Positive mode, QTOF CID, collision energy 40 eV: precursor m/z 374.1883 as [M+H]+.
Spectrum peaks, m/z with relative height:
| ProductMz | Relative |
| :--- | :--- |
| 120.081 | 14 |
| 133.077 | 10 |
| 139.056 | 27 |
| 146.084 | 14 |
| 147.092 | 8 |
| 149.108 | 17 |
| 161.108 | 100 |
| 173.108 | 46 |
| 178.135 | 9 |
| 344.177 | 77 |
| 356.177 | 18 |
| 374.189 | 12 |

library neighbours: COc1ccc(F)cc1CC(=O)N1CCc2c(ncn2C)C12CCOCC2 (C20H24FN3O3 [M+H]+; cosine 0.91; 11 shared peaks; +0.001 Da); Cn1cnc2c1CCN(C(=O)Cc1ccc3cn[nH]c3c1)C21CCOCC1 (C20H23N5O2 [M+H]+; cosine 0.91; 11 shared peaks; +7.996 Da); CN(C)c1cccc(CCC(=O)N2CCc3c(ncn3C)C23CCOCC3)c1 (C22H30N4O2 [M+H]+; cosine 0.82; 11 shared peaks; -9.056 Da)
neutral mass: 373.1802
formula: C20H24FN3O3
fragments: 356.177 C20H23FN3O2+; 344.177 C19H23FN3O2+; 149.108 C9H13N2+; 146.084 C9H10N2+; 139.056 C8H8FO+
smiles: C1CC2(CCO1)c1ncn(C)c1CCN2C(=O)Cc1ccc(OC)cc1F
